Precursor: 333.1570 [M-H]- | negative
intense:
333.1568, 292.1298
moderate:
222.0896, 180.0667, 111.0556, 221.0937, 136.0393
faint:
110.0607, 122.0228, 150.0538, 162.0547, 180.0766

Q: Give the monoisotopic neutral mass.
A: 334.1641
Q: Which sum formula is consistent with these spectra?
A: C16H22N4O4
Q: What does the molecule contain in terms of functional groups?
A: amide, pyrazole
Q: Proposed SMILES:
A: C(=O)(Cc1c(C)noc1C)NC1COCC1Oc1cnn(CC)c1
Q: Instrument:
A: Bruker timsTOF Pro 2
Q: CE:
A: 20 eV
Q: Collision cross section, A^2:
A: 186.6
